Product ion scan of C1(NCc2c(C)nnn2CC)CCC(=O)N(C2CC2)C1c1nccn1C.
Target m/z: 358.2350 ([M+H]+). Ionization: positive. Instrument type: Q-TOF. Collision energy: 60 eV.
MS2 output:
• 83.061 → 51
• 95.061 → 62
• 96.056 → 100
• 108.081 → 32
• 109.077 → 21
• 121.077 → 29
• 123.092 → 21
• 124.088 → 38
• 133.076 → 28
• 134.079 → 28
• 135.092 → 32
• 146.077 → 24
• 147.091 → 58
• 148.089 → 40
• 150.103 → 27
• 161.097 → 18
Ion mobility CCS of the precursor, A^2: 180.9
